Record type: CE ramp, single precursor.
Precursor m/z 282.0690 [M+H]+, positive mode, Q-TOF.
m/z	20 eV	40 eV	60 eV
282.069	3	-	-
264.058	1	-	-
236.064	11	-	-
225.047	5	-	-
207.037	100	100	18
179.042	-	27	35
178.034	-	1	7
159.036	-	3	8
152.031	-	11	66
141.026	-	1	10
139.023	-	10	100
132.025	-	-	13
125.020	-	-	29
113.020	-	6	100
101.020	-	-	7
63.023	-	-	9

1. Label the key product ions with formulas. 236.064 C11H8F2N3O+; 207.037 C10H5F2N2O+; 179.042 C9H5F2N2+; 113.020 C6H3F2+
2. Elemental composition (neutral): C12H9F2N3O3
3. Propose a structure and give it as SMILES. O=C(O)CNC(=O)c1ccn(-c2c(F)cccc2F)n1
4. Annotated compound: 2-{[1-(2,6-difluorophenyl)-1H-pyrazol-3-yl]formamido}acetic acid
